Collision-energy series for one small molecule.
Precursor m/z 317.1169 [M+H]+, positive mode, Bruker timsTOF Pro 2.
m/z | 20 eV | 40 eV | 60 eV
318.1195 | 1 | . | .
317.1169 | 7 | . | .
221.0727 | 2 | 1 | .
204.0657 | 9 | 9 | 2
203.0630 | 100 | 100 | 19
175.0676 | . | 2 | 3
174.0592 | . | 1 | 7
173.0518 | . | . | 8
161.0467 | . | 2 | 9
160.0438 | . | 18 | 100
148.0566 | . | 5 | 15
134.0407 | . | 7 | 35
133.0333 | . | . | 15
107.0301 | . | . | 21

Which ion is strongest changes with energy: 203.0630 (C11H8FN2O+) at the low end, 160.0438 (C9H5FN2+) at the high end.
MolecularFormula: C14H13FN6O2
SMILES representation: COc1nc(NC(=O)c2cc(C)n(-c3ccc(F)cc3)n2)n[nH]1
